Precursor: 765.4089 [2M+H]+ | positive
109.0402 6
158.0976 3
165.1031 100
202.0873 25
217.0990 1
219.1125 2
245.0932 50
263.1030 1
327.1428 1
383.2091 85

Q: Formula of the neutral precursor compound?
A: C21H26N4O3
Q: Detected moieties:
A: amide, carbamate, benzene ring, pyrazole
Q: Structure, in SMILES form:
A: Cc1c(C(=O)N2CCc3c(cccc3N3CCOC3=O)C2)cnn1CC(C)C
Q: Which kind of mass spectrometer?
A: Bruker timsTOF Pro 2
Q: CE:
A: 60 eV
Q: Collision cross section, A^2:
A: 273.1
